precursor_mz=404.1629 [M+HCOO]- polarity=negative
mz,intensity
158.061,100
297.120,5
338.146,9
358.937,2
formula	C19H22FN3O3
fragments	158.061 C10H8NO-
smiles	Cc1noc(C2CC(O)C(CNC(=O)C3(c4ccccc4F)CC3)C2)n1
instrument	Bruker timsTOF Pro 2
collision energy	20 eV
ccs	199.8
